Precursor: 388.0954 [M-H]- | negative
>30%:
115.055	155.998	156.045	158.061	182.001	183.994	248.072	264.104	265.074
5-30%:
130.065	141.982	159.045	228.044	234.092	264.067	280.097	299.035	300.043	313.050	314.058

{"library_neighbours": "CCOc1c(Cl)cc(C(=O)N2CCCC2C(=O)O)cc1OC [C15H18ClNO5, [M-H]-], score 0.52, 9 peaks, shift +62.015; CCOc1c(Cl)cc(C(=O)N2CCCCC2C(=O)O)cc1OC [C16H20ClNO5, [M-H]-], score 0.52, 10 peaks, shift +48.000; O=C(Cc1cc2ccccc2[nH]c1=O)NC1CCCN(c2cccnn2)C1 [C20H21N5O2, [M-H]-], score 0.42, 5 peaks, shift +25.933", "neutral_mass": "389.1030", "candidate_formulas": "C20H20ClNO5 (-0.8 ppm), C10H17F6N3O6 (+1.3 ppm), C15H20ClF4NO4 (+2.5 ppm), C13H26Cl2N3O4P (-2.9 ppm), C17H21ClFNO6 (-3.8 ppm); 152 CHNOPSFCl formulas within 10 ppm", "formula": "C20H20ClNO5", "smiles": "CCOc1c(Cl)cc(C(=O)NC2(C(=O)O)Cc3ccccc3C2)cc1OC", "instrument": "Bruker timsTOF Pro 2", "collision_energy": "40 eV", "ccs": "200.5"}
